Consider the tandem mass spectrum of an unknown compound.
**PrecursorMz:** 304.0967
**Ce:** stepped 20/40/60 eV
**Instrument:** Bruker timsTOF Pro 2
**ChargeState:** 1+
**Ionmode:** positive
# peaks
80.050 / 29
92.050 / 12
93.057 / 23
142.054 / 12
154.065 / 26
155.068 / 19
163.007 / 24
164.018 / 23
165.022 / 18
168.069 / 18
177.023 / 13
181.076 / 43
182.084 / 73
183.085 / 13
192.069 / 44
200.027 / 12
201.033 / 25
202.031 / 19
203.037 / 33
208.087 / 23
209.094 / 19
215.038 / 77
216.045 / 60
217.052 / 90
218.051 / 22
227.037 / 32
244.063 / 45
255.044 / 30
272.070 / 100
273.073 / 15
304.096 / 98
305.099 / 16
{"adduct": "[M+H]+", "formula": "C14H14ClN5O", "smiles": "COC1CN(c2cc(Cl)ccc2C#N)CC1c1c[nH]nn1"}
